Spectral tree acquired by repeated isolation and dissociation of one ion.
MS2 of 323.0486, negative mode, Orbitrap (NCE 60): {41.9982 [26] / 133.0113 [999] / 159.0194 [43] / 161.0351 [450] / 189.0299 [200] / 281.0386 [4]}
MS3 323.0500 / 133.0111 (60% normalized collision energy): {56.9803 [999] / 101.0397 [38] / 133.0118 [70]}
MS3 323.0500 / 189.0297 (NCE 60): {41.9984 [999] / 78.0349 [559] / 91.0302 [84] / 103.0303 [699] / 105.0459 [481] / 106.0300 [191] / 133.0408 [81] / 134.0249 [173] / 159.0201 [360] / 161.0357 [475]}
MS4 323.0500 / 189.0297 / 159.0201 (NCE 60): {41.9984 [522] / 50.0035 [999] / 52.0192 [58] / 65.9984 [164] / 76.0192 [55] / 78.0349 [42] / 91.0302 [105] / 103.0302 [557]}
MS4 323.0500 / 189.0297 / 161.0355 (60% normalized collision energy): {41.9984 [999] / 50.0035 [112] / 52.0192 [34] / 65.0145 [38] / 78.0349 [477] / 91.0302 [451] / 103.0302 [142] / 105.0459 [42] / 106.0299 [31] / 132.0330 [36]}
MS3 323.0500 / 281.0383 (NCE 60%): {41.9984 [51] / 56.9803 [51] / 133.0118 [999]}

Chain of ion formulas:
C17H11N2O3S-, minus C9H6N2O3 gives C8H5S-
C17H11N2O3S-, minus C8H6S gives C9H5N2O3-, minus CH2O gives C8H3N2O2-
C17H11N2O3S-, minus C8H6S gives C9H5N2O3-, minus CO gives C8H5N2O2-
C17H11N2O3S-, minus C2H2O gives C15H9N2O2S-
By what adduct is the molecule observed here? [M-H]-
What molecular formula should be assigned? C17H12N2O3S
Output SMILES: O=C1COc2ccc(NC(=O)c3cc4ccccc4s3)cc2N1
Give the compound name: N-(3-oxo-3,4-dihydro-2H-1,4-benzoxazin-6-yl)-1-benzothiophene-2-carboxamide
